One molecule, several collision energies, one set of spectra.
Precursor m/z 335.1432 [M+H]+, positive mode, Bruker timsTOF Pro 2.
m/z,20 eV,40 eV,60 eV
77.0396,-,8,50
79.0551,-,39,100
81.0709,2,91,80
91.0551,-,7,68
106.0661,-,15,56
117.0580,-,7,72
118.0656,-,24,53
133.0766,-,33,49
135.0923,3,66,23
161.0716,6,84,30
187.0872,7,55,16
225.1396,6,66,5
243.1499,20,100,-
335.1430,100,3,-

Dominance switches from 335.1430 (C17H23N2O3S+) to 79.0551 (C6H7+) across the collision energy range.
1. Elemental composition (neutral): C17H22N2O3S
2. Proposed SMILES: C=C1CC(C)(C(=O)Nc2ccc(C)c(N3CCCS3(=O)=O)c2)C1
